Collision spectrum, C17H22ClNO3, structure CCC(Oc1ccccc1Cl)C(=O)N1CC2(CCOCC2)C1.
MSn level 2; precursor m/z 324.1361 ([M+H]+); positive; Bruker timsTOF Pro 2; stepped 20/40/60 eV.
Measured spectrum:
**30-100%** 182.118 [C10H16NO2+], 324.137 [C17H23ClNO3+]
**5-30%** 77.039 [C6H5+], 79.055 [C6H7+], 81.071 [C6H9+], 84.045 [C4H6NO+], 93.071 [C7H9+], 111.081 [C7H11O+], 128.108 [C7H14NO+], 154.087 [C8H12NO2+], 169.042 [C9H10ClO+], 196.134 [C11H18NO2+], 197.142 [C11H19NO2+]
**0-5%** 82.066 [C5H8N+], 83.050 [C5H7O+], 91.055 [C7H7+], 110.097 [C7H12N+], 124.077 [C7H10NO+], 141.011 [C7H6ClO+]
Collision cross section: 175.2
